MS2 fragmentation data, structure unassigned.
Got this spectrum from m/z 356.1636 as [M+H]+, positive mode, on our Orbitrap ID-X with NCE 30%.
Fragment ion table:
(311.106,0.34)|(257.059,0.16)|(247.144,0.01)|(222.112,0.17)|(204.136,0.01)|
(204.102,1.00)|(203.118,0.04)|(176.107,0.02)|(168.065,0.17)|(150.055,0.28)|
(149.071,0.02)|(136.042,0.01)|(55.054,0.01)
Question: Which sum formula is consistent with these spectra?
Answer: C16H25N3O4S
Question: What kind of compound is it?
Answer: Pyridinecarboxylic acids and derivatives
Question: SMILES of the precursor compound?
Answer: Cc1cc(C)n(CC2CC2)c(=O)c1C(=O)NCCS(=O)(=O)N(C)C
